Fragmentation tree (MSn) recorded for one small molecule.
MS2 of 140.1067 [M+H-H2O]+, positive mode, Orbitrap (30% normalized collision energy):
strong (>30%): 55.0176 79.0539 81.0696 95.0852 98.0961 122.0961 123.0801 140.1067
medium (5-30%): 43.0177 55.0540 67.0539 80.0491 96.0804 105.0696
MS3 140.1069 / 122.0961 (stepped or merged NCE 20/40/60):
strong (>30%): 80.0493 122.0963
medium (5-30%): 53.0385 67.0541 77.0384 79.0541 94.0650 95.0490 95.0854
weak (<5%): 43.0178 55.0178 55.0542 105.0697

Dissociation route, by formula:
C8H14NO+, minus H2O gives C8H12N+
- What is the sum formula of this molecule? C8H15NO2
- Tentative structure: NCC1(CC(=O)O)CCCC1
- Which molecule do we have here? Gababutin
